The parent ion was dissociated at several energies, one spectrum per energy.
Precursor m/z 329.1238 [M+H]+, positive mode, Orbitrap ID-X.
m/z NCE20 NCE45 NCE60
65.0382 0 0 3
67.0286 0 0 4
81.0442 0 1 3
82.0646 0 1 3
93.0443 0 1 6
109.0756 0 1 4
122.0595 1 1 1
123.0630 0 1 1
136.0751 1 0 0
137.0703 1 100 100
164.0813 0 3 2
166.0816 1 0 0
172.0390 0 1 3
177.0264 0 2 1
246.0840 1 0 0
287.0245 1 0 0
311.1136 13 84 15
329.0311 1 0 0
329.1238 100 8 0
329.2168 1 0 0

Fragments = 311.1136 C16H15N4O3+
Formula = C16H16N4O4
Smiles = C1COCCN1c1cc(C(=O)Nc2ccc3c(c2)OCO3)ncn1
